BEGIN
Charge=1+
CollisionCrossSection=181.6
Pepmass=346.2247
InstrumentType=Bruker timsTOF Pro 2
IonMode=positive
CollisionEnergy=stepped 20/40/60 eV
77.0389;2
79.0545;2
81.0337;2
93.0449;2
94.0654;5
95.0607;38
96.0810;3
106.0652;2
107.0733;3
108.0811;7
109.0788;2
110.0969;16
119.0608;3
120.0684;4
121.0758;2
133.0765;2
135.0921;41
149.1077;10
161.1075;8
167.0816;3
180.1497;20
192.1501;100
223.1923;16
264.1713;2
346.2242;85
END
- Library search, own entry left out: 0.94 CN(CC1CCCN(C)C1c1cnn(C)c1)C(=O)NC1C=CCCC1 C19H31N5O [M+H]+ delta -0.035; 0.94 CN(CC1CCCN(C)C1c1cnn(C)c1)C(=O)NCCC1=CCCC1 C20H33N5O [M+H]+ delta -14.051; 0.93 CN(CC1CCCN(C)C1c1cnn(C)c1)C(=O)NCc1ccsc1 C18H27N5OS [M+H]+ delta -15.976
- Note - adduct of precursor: [M+H]+
- What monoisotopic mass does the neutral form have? 345.2165
- Which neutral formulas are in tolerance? C15H28FN5O3 (-0.6 ppm), C18H27N5O2 (+2.7 ppm), C15H28F5N3 (-8.4 ppm), C16H26F3N5 (+9.8 ppm); 18 CHNOPSFCl formulas within 10 ppm
- Anyone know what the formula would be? C18H27N5O2
- Elemental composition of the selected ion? C18H28N5O2+
- Key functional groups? tertiary amine, urea, piperidine, furan, pyrazole
- Structural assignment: CN(CC1CCCN(C)C1c1cnn(C)c1)C(=O)NCc1ccoc1
